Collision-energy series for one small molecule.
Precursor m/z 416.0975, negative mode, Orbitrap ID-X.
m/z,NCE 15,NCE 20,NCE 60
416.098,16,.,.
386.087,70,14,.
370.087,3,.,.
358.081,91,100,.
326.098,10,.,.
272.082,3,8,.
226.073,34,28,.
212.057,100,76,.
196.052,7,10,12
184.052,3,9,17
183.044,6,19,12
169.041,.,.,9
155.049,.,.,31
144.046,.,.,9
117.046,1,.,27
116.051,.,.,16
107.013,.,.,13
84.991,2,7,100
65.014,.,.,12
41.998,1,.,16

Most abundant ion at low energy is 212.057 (C10H6N5O-); at high energy it is 84.991 (CF3O-).
Q: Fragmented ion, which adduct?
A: [M-H]-
Q: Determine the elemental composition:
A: C19H14F3N5O3
Q: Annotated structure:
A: c1cc(OC(F)(F)F)ccc1C(O)Cn1cnc2c(nnn2-c2ccccc2)c1=O
